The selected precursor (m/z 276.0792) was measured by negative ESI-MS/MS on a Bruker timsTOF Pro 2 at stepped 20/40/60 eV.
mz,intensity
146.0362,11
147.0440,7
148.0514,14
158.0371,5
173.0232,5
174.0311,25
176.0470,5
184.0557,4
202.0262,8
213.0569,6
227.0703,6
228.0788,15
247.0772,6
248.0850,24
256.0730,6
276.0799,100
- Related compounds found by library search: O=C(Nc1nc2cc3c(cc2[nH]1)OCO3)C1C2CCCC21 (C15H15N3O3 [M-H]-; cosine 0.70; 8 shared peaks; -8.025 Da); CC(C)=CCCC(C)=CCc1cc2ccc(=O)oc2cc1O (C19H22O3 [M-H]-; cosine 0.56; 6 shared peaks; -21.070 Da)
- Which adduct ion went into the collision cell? [M-H]-
- So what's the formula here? C13H12FN3O3
- Annotate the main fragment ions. 248.0850 C12H11FN3O2-; 202.0262 C9H4N3O3-; 174.0311 C8H4N3O2-; 148.0514 C7H6N3O-; 146.0362 C7H4N3O-
- Double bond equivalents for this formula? 9
- Candidate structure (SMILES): O1COc2cc3[nH]c(NC(=O)C4(C)CC4F)nc3cc21
